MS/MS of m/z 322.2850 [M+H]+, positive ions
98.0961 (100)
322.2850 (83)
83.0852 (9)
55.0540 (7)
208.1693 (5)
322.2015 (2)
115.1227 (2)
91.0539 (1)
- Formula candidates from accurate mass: C19H35N3O (-0.9 ppm), C12H32FN9 (+3.9 ppm), C16H36FN3O2 (-4.5 ppm)
- Proposed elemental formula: C19H35N3O
- Which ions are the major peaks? 208.1693 C13H22NO+; 98.0961 C6H12N+; 83.0852 C6H11+; 55.0540 C4H7+
- Propose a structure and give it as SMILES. CC1CN(C)CCN1CC1CCN(C(=O)CC2CCCC2)CC1
- MS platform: Orbitrap ID-X
- CE: NCE 20/45/60 merged
